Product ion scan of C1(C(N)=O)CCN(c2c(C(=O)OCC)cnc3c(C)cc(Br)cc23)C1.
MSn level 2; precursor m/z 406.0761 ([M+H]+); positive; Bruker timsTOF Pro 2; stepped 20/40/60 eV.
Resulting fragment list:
	143.073:7
	169.077:7
	170.084:13
	221.992:8 C10H9BrN+
	237.002:7
	249.003:26 C11H10BrN2+
	289.031:5
	291.034:5
	334.056:48 C15H17BrN3O+
	378.045:13 C16H17BrN3O3+
	406.077:100 C18H21BrN3O3+
CCS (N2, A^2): 188.0
